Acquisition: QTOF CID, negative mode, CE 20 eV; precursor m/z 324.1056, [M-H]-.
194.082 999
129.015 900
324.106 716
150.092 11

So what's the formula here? C16H17F2NO4. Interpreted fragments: 194.082 C10H12NO3-, 129.015 C6H3F2O-. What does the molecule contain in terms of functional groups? carboxylic acid, amide, benzene ring, piperidine, aryl fluoride. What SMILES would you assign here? O=C(O)C1CC1C(=O)N1CCC(Oc2ccc(F)cc2F)CC1. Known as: 2-[4-(2,4-difluorophenoxy)piperidine-1-carbonyl]cyclopropane-1-carboxylic acid.
